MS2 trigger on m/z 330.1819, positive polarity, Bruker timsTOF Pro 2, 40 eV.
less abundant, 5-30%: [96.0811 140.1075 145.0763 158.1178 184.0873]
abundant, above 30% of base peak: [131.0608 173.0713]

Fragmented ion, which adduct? [M+H]+. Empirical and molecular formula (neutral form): C18H23N3O3. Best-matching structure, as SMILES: O=C(O)CCC1CCCN(C(=O)CCc2nc3ccccc3[nH]2)C1.
